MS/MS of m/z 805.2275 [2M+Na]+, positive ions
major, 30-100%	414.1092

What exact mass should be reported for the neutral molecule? 391.1202
Provide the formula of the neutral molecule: C18H21N3O5S
Which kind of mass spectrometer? Bruker timsTOF Pro 2
Collision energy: 40 eV
CCS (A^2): 252.7
